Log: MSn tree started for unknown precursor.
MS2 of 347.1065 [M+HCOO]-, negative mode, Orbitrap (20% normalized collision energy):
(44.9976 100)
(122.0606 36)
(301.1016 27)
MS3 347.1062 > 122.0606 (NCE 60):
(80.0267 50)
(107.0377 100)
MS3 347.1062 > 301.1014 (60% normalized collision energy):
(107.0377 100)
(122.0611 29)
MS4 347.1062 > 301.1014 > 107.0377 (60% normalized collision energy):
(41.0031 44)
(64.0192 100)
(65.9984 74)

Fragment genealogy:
C17H19N2O4S- -(C10H11NO3S)-> C7H8NO-
C17H19N2O4S- -(CH2O2)-> C16H17N2O2S- -(C10H12NOS)-> C6H5NO-
formula: C16H18N2O2S
smiles: COc1cccc(NC(=O)NCC2(c3cccs3)CC2)c1
